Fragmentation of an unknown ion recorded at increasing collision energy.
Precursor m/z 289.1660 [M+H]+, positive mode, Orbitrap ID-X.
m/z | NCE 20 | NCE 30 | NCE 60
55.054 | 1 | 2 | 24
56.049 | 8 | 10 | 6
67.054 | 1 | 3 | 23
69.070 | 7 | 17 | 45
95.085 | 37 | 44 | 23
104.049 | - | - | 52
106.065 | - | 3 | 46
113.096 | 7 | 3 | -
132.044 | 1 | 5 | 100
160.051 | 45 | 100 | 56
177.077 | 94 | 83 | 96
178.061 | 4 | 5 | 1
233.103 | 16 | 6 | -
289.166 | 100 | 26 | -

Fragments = 233.103 C11H13N4O2+; 177.077 C8H9N4O+; 160.051 C8H6N3O+; 106.065 C7H8N+; 104.049 C7H6N+; 95.085 C7H11+; 69.070 C5H9+; 67.054 C5H7+
Formula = C15H20N4O2
Smiles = Cn1nnc2cc(C(=O)NC3CCOC(C)(C)C3)ccc21
Name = N-(2,2-dimethyloxan-4-yl)-1-methyl-1H-1,2,3-benzotriazole-5-carboxamide
